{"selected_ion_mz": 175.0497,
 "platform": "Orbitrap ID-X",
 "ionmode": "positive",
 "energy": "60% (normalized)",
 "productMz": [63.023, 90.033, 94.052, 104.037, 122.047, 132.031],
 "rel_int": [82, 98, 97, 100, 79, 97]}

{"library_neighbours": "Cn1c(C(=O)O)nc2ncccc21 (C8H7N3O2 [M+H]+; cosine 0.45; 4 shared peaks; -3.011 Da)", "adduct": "[M+H-H2O]+", "candidate_formulas": "C7H10F2N2S (-1.5 ppm), C9H8N2O3 (-2.6 ppm)", "formula": "C9H8N2O3", "fragments": "132.031 C7H4N2O+, 104.037 C6H4N2+", "groups": "carboxylic acid, methoxy, pyridine, imidazole", "smiles": "COc1ccn2ccnc2c1C(=O)O", "name": "7-METHOXYIMIDAZO[1,2-A]PYRIDINE-8-CARBOXYLIC ACID"}
